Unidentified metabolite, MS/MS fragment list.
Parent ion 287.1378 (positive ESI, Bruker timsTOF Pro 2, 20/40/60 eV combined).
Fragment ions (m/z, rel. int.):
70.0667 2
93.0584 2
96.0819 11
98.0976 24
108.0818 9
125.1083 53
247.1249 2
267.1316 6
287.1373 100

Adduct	[M+H]+
Neutral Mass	286.1293
Precursor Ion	C14H18F3N2O+
Fragments	125.1083 C7H13N2+; 98.0976 C6H12N+; 96.0819 C6H10N+
Formula	C14H17F3N2O
Rdbe	6
Groups	amide; tertiary amine; benzene ring; piperidine; aryl fluoride
Smiles	c1cc(C(F)(F)C(=O)NC2CCN(C)CC2)ccc1F
Name	2,2-difluoro-2-(4-fluorophenyl)-N-(1-methylpiperidin-4-yl)acetamide
